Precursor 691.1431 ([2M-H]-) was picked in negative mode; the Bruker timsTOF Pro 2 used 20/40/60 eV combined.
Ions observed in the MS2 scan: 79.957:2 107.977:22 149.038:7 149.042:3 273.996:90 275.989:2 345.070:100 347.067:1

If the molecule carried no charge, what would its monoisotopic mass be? 346.0754. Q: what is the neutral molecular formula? C14H19ClN2O4S. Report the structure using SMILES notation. O=C(O)C(CNS(=O)(=O)N1CCCC1)Cc1cccc(Cl)c1. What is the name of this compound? 2-[(3-chlorophenyl)methyl]-3-[(pyrrolidine-1-sulfonyl)amino]propanoic acid.
